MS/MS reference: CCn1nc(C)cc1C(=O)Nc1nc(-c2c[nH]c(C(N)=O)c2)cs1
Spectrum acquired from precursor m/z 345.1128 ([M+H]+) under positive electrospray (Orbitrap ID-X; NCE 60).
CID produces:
big peaks (above 30% of base peak): 109.039 127.050 137.071
mid-size peaks (5-30%): 53.038 83.060 109.076 111.091 122.006 162.012 190.007 218.002
small peaks (below 5%): 150.001 162.996 192.023 236.012
